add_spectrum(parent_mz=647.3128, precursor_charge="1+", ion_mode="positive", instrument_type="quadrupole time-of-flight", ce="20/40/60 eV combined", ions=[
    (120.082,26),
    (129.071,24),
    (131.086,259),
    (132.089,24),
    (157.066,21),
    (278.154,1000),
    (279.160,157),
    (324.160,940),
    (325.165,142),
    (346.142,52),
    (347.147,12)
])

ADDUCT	[2M+H]+
FORMULA	C20H21NO3
FRAGMENTS	324.160 C20H22NO3+, 278.154 C19H20NO+, 131.086 C10H11+
SMILES	CC(C(=O)O)c1cccc(NC(=O)Cc2ccc3c(c2)CCC3)c1
NAME	2-{3-[2-(2,3-dihydro-1H-inden-5-yl)acetamido]phenyl}propanoic acid
